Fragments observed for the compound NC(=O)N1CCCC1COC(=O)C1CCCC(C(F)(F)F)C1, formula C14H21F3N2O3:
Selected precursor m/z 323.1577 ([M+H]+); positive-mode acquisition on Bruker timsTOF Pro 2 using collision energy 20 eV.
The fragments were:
strong (>30%): 127.087 145.098
medium (5-30%): 128.071 323.157 151.073
weak (<5%): 84.081 179.069 131.067 102.092 280.151
Ion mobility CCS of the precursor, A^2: 173.9
